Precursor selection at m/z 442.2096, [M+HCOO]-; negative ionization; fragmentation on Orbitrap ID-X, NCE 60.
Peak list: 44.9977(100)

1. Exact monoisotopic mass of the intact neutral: 397.2114
2. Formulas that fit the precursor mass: C21H27N5O3 (0.0 ppm), C12H29FN9O3P (-0.3 ppm), C16H28ClN9O (+2.2 ppm), C16H36ClN5S2 (+3.4 ppm); 26 CHNOPSFCl formulas within 5 ppm
3. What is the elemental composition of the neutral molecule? C21H27N5O3
4. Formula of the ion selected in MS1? C22H28N5O5-
5. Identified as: 4-cyclopropaneamido-N-[2-(3-phenyl-1,2,4-oxadiazol-5-yl)propyl]piperidine-1-carboxamide
6. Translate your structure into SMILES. C1CC1C(=O)NC1CCN(C(=O)NCC(C)c2nc(-c3ccccc3)no2)CC1
